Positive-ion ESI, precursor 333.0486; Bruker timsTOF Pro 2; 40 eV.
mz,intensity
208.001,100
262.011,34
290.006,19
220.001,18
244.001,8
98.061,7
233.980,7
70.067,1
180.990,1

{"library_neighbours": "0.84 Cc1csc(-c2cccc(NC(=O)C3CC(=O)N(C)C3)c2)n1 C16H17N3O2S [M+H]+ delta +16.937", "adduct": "[M+H]+", "neutral_mass": "332.0402", "candidate_formulas": "C14H12N4O2S2 (+3.5 ppm), C15H12ClF3O3 (-4.2 ppm), C24H6F2 (-7.3 ppm), C13H17Cl2F3S (+10.0 ppm); 111 CHNOPSFCl formulas within 10 ppm", "formula": "C14H12N4O2S2", "groups": "amide; lactam; benzene ring; thiazole", "smiles": "CN1CC(C(=O)Nc2nc3ccc4scnc4c3s2)CC1=O"}
